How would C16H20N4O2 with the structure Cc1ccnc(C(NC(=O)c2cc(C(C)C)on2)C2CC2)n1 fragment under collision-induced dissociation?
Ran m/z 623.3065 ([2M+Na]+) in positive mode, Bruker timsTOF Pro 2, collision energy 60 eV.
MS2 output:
134.058|0.05 [C6H9NNaO+] 145.077|0.08 [C9H9N2+] 147.092|0.57 [C9H11N2+] 190.098|0.06 [C10H12N3O+] 323.149|1.00 [C16H20N4NaO2+]
CCS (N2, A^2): 268.8
